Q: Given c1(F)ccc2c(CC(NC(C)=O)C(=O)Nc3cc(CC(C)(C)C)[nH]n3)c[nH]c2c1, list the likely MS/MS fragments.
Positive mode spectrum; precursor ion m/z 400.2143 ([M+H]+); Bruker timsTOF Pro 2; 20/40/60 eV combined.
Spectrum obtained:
    97.065 ... 2
    98.072 ... 3 <C4H8N3+>
    148.057 ... 5 <C9H7FN+>
    150.072 ... 11 <C9H9FN+>
    154.135 ... 100 <C8H16N3+>
    160.057 ... 5 <C10H7FN+>
    177.084 ... 26 <C10H10FN2+>
    178.135 ... 3
    187.068 ... 2 <C11H8FN2+>
    188.052 ... 3 <C11H7FNO+>
    205.078 ... 3 <C11H10FN2O+>
    219.094 ... 8 <C12H12FN2O+>
    235.157 ... 10
    247.089 ... 3 <C13H12FN2O2+>
    382.205 ... 7 <C21H25FN5O+>
    400.215 ... 7 <C21H27FN5O2+>
CCS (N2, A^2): 203.7
